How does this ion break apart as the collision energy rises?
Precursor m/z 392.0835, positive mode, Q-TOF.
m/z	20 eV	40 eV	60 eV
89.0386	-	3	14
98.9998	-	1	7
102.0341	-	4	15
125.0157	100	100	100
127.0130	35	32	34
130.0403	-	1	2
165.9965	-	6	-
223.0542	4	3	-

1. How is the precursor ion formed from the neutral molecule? [M+H]+
2. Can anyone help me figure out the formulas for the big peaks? 125.0157 C7H6Cl+; 102.0341 C7H4N+; 89.0386 C7H5+
3. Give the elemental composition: C18H18ClN3O3S
4. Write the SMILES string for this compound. CCN(CC(=O)NCc1ccc(Cl)cc1)S(=O)(=O)c1cccc(C#N)c1
